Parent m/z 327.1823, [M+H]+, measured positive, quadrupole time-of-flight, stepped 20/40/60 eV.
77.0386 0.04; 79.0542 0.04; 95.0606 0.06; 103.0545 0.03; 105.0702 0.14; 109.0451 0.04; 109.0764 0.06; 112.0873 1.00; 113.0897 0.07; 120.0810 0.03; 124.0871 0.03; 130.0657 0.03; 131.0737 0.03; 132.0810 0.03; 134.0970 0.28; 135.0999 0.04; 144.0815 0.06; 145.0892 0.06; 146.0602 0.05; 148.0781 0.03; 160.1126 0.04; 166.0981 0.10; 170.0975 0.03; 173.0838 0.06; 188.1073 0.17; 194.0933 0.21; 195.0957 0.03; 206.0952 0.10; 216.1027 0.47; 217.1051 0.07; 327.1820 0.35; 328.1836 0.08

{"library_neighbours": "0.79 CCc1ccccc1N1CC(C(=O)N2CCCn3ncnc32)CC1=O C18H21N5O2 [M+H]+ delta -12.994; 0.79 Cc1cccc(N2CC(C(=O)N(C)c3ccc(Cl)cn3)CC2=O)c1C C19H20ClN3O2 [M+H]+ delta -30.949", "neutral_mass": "326.1743", "candidate_formulas": "C15H31FO2S2 (+0.2 ppm), C12H28Cl2N6 (-0.7 ppm), C18H22N4O2 (+2.3 ppm); 33 CHNOPSFCl formulas within 10 ppm", "formula": "C18H22N4O2", "precursor_ion": "C18H23N4O2+", "smiles": "Cc1cccc(N2CC(C(=O)Nc3[nH]nc(C)c3C)CC2=O)c1C"}
